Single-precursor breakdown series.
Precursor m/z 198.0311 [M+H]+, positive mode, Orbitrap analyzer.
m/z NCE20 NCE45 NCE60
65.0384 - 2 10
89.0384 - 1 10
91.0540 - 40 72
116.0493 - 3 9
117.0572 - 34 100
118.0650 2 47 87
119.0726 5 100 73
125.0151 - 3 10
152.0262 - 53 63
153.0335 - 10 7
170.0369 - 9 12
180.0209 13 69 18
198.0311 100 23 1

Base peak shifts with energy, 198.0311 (C9H9ClNO2+) first, then 117.0572 (C8H7N+) at the top of the ramp.
FORMULA: C9H8ClNO2
SMILES: O=C(O)c1cc2c(cc1Cl)NCC2
